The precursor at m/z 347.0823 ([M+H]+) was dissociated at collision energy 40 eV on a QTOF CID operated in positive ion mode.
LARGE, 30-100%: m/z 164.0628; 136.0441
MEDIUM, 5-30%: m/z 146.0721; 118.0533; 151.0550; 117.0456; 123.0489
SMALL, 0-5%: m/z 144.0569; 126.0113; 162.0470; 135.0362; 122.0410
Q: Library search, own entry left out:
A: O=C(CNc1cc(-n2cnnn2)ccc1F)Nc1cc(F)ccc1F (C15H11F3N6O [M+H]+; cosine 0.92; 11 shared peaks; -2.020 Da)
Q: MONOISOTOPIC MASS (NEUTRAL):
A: 346.0745
Q: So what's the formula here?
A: C15H12ClFN6O
Q: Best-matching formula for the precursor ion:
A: C15H13ClFN6O+
Q: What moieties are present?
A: amide; aniline nitrogen; benzene ring; aryl fluoride; aryl chloride
Q: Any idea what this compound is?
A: N-(2-chlorophenyl)-2-{[2-fluoro-5-(1H-1,2,3,4-tetrazol-1-yl)phenyl]amino}acetamide
Q: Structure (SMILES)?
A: O=C(CNc1cc(-n2cnnn2)ccc1F)Nc1ccccc1Cl
